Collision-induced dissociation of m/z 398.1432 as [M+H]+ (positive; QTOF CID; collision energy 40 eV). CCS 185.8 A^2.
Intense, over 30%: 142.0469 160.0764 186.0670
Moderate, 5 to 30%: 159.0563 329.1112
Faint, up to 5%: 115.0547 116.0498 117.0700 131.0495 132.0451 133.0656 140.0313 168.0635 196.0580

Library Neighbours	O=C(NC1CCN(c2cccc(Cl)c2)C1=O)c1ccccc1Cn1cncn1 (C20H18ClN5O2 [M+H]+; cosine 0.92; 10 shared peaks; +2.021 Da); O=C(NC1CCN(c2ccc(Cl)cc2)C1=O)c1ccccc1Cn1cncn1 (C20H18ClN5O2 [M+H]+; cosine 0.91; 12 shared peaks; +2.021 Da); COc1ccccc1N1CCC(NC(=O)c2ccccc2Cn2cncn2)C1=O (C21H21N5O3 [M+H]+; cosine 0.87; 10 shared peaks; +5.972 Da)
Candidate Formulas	C20H17F2N5O2 (+2.2 ppm), C17H24ClN5O2S (+5.0 ppm), C9H23Cl2F2N9O2 (+9.9 ppm); 131 CHNOPSFCl formulas within 10 ppm
Formula	C20H17F2N5O2
Smiles	O=C(NC1CCN(c2c(F)cccc2F)C1=O)c1ccccc1Cn1cncn1
